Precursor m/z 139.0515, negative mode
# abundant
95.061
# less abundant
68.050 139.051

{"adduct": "[M-H]-", "candidate_formulas": "C6H8N2O2 (+1.4 ppm)", "formula": "C6H8N2O2", "neutral_losses": "CO2 (carbon dioxide) to 95.061", "smiles": "Cc1cnn(C)c1C(=O)O", "instrument": "Orbitrap ID-X", "collision_energy": "NCE 15%"}
